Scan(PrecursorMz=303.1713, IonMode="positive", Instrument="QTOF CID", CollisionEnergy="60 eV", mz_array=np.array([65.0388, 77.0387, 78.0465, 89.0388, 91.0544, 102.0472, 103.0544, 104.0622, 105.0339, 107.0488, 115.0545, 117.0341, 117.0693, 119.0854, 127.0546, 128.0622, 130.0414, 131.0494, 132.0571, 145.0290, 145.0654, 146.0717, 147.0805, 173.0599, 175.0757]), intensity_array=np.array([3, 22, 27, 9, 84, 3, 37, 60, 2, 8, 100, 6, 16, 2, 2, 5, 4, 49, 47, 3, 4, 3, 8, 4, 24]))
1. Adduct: [M+H]+
2. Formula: C17H22N2O3
3. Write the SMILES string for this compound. COc1ccc(C(=O)N2CC(C)C(C(N)=O)C2)cc1C1CC1
